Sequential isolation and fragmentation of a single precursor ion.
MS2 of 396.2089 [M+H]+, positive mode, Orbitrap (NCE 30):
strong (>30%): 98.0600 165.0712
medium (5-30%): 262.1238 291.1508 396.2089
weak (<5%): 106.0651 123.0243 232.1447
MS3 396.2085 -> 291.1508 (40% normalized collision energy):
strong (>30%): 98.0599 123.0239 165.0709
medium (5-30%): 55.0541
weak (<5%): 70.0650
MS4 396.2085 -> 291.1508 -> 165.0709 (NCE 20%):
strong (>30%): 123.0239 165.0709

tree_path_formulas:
C23H27FN3O2+ -(C7H7N)-> C16H20FN2O2+ -(C6H10N2O)-> C10H10FO+
{"formula": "C23H26FN3O2", "class": "Carbonyl compounds", "smiles": "O=C(CCCN1CCC2(CC1)C(=O)NCN2c1ccccc1)c1ccc(F)cc1", "name": "spiperone"}
